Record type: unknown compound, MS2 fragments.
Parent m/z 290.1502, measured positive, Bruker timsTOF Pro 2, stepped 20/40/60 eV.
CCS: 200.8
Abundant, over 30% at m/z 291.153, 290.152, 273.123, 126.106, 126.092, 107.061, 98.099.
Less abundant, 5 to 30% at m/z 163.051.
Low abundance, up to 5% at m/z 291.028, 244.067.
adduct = [M+H]+
neutral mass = 289.1426
precursor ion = C15H20N3O3+
neutral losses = H3N (ammonia) to 273.123
formula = C15H19N3O3
groups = amide; lactam; primary amine; benzene ring
smiles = C1(N)CCCC(C(=O)Nc2ccc3c(c2)OCC(=O)N3)C1
name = 3-amino-N-(3-oxo-3,4-dihydro-2H-1,4-benzoxazin-7-yl)cyclohexane-1-carboxamide
